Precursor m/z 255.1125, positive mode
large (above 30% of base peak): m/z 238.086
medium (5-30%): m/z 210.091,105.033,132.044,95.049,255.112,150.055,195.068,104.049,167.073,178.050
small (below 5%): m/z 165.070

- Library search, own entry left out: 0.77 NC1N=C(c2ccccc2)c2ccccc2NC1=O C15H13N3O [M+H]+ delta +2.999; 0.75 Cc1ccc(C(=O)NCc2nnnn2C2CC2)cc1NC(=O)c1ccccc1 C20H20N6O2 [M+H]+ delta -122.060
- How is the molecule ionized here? [M+H]+
- Top-ranked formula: C15H14N2O2
- Parent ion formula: C15H15N2O2+
- Fragment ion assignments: 238.086 C15H12NO2+, 210.091 C14H12NO+, 105.033 C7H5O+
- Which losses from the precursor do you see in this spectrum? H3N (ammonia) to 238.086, CH3NO (formamide (or NH3 + CO)) to 210.091
- Structure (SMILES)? NC(=O)Cc1cccc(C(=O)c2ccccc2)c1N
- State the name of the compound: Nepafenac
- Instrument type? Orbitrap ID-X
- CE: merged NCE 15/20/60
